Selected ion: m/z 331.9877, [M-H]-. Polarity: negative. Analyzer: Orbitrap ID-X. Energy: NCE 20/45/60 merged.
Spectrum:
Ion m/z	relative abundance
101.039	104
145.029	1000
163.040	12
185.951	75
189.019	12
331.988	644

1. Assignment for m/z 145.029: C9H5O2-
2. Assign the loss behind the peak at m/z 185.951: C9H6O2
3. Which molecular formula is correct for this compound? C16H9Cl2NO3
4. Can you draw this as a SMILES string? c12ccccc1oc(C(=O)Nc1cc(Cl)cc(Cl)c1)cc2=O
